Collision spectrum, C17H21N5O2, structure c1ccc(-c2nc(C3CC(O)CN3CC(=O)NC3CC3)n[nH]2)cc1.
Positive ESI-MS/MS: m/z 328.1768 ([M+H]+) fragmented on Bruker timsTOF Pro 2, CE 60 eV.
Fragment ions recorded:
tall (30-100%):
172.0877	80.0501	196.0881	104.0502	146.0724
medium (5-30%):
78.0344	119.0611	186.1037	198.1041	77.0393	98.0607	92.0498
short (0-5%):
179.0614	82.0658	91.0548	184.0875	158.0719	100.0761	70.0663	143.0743
CCS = 182.3
